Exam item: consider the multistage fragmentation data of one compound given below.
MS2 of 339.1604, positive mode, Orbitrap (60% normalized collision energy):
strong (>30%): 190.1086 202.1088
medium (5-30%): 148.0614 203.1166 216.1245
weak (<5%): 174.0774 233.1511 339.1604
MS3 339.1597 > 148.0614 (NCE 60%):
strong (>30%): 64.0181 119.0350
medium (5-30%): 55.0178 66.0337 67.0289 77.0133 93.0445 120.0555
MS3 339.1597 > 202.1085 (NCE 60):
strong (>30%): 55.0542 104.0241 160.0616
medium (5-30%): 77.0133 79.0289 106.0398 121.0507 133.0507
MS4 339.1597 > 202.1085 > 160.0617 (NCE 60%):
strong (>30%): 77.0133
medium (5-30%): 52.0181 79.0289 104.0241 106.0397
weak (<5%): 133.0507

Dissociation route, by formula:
C14H23N6O2S+ -(C8H17NO2S)-> C6H6N5+
C14H23N6O2S+ -(C4H11NO2S)-> C10H12N5+ -(C3H6)-> C7H6N5+
adduct	[M+H]+
formula	C14H22N6O2S
smiles	C(C)CS(=O)(=O)NCCn1ncc2c(N3CCCC3)ncnc21
